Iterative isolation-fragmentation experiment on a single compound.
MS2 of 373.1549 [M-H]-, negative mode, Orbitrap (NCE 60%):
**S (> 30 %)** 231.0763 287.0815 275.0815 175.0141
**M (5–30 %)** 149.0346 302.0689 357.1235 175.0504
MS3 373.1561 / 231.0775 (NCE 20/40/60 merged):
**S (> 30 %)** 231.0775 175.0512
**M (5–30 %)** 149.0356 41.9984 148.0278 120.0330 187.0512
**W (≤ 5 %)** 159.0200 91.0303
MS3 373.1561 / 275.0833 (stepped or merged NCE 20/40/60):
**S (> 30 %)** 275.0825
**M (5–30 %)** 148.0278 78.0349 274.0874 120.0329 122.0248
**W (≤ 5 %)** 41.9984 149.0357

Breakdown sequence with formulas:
C23H21N2O3-, minus C11H10 gives C12H11N2O3-
C23H21N2O3-, minus C6H10O gives C17H11N2O2-
{"formula": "C23H22N2O3", "smiles": "COc1cc(NC(=O)c2cccc3ccccc23)ccc1N1CCCCC1=O"}
